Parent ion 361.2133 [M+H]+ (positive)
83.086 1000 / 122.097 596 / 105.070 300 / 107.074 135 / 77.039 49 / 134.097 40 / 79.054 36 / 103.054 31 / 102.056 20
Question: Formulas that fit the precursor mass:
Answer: C18H33O5P (-1.5 ppm), C20H34ClFS (+1.8 ppm), C20H28N2O4 (+3.1 ppm); 40 CHNOPSFCl formulas within 10 ppm
Question: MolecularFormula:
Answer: C20H28N2O4
Question: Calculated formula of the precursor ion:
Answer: C20H29N2O4+
Question: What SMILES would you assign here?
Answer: Cc1cccc(C)c1NC(=O)CNC(=O)C(C)OC(=O)C1CCCCC1
Question: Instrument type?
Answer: Bruker timsTOF Pro 2
Question: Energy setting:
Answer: 60 eV
Question: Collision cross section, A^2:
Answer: 186.8
